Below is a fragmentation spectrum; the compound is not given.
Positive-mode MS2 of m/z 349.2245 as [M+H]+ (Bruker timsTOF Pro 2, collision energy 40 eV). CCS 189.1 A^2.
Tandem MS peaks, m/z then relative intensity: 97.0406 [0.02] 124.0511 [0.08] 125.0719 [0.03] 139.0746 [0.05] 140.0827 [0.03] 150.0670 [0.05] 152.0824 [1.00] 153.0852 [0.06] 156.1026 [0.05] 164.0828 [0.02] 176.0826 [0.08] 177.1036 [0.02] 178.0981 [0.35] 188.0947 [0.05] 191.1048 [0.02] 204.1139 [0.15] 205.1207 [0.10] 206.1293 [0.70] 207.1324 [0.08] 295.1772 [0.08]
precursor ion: C18H29N4O3+
fragments: 206.1293 C11H16N3O+; 178.0981 C9H12N3O+; 152.0824 C7H10N3O+
formula: C18H28N4O3
smiles: CCn1ccnc(N2CCC(NC(=O)C(C)OCC3CC3)CC2)c1=O
